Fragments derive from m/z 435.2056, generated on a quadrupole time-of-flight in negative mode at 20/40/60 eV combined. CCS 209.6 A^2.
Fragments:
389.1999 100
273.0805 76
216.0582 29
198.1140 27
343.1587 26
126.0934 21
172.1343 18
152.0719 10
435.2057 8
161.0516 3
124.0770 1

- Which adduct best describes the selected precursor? [M+HCOO]-
- Neutral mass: 390.2067
- Looking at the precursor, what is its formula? C21H28FN4O5-
- What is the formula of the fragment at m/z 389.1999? C20H26FN4O3-
- Elemental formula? C20H27FN4O3
- Functional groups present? alcohol; urea; benzene ring; imidazole; aryl fluoride
- Identify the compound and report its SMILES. CCOC1CC(O)(CNC(=O)NCc2ccc(-n3ccnc3)c(F)c2)C1(C)C
